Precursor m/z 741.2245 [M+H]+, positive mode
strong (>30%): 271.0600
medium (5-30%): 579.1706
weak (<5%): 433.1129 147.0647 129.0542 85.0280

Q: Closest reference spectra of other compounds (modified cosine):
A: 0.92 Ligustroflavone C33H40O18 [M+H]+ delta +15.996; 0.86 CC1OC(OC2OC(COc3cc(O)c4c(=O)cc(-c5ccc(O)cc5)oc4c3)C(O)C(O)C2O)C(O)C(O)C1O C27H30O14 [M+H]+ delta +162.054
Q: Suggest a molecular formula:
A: C33H40O19
Q: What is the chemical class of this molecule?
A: Phenylpropanoids and polyketides > Flavonoids
Q: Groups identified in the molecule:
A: phenol; alcohol; glycoside; benzene ring
Q: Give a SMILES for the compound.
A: CC1OC(OC2C(Oc3cc(O)c4c(=O)cc(-c5ccc(O)cc5)oc4c3)OC(COC3OC(CO)C(O)C(O)C3O)C(O)C2O)C(O)C(O)C1O
Q: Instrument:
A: Orbitrap ID-X
Q: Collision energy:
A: NCE 20
